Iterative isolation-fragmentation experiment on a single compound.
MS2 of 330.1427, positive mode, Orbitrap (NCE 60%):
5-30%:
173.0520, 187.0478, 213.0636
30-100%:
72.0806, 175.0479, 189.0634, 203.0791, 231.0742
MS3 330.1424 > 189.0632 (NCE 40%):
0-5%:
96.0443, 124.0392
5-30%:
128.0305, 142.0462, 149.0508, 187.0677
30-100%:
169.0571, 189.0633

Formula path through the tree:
C15H19F3N3O2+ -(C7H11NO2)-> C8H8F3N2+
adduct	[M+H]+
formula	C15H18F3N3O2
smiles	O=C(C1CN(c2cccc(C(F)(F)F)n2)CCO1)N1CCCC1
